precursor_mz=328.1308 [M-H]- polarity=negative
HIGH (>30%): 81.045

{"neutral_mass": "329.1376", "candidate_formulas": "C17H19N3O4 (+1.6 ppm), C12H28ClN3OS2 (+5.6 ppm), C17H19F4NO (-6.7 ppm), C12H25F2N3OS2 (-8.0 ppm); 45 CHNOPSFCl formulas within 10 ppm", "formula": "C17H19N3O4", "groups": "carboxylic acid, amide, benzene ring, pyrazole", "smiles": "Cc1cnn(CCC(=O)N2CCOc3ccccc3C2C(=O)O)c1", "instrument": "Bruker timsTOF Pro 2", "collision_energy": "20/40/60 eV combined", "ccs": "268.8"}
